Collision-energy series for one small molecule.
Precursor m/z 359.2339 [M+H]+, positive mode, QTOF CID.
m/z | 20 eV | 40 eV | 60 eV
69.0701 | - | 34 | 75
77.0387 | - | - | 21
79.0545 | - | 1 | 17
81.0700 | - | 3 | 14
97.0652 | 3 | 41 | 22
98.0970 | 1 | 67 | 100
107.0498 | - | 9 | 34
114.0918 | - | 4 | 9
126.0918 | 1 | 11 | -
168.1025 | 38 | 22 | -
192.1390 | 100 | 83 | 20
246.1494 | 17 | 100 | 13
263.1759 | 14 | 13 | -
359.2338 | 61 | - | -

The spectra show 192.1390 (C12H18NO+) as the strongest signal at low energy, with 98.0970 (C6H12N+) taking its place at high energy.
fragments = 263.1759 C15H23N2O2+; 246.1494 C15H20NO2+; 192.1390 C12H18NO+; 168.1025 C9H14NO2+; 126.0918 C7H12NO+; 107.0498 C7H7O+; 98.0970 C6H12N+; 97.0652 C6H9O+
formula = C21H30N2O3
smiles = O=C(NCCC(=O)N1CCC(COc2ccccc2)CC1)C1CCCC1
name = N-{3-oxo-3-[4-(phenoxymethyl)piperidin-1-yl]propyl}cyclopentanecarboxamide
